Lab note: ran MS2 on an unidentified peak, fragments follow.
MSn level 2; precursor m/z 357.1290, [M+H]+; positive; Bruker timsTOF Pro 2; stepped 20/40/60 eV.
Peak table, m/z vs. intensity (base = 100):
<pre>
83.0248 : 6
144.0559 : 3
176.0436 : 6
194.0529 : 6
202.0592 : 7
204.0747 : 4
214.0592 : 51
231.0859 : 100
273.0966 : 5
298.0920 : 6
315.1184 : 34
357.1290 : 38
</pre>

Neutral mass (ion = [M+H]+): 357.1290 - 1.0073 = 356.1217 Da.
96 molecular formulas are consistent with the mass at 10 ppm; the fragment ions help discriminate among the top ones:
C15H20N2O8 -0.7 ppm, 100%
C15H19F2N4O2P +1.0 ppm, 100%
C14H15F3N6O2 +2.4 ppm, 100%
C16H24N2O3S2 -3.1 ppm, 100%
C14H18F2N6OS -3.8 ppm, 100%
Spectrum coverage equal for C14H15F3N6O2 and C15H20N2O8. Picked C14H15F3N6O2, +2.4 ppm, RDBE 9.
Diagnostic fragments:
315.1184 C12H14F3N6O+, loss of ketene (C2H2O)
298.0920 C12H11F3N5O+, loss of C2H5NO
273.0966 C11H12F3N4O+, loss of C3H4N2O
231.0859 C9H10F3N4+, loss of C5H6N2O2
214.0592 C9H7F3N3+, loss of C5H9N3O2
204.0747 C8H9F3N3+, loss of C6H7N3O2
202.0592 C8H7F3N3+, loss of C6H9N3O2
194.0529 C9H6F2N3+, loss of C5H10FN3O2
176.0436 C6H5F3N3+, loss of C8H11N3O2
Assign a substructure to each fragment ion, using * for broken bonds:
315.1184 *NC1(c2nc(C)no2)CCN(c2nccc(C(F)(F)F)n2)C1
298.0920 *C1(c2nc(C)no2)CCN(c2nccc(C(F)(F)F)n2)C1
273.0966 *C1(NC(C)=O)CCN(c2nccc(C(F)(F)F)n2)C1
231.0859 *NC1(*)CCN(c2nccc(C(F)(F)F)n2)C1
Correct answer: CC(=O)NC1(c2nc(C)no2)CCN(c2nccc(C(F)(F)F)n2)C1 with formula C14H15F3N6O2
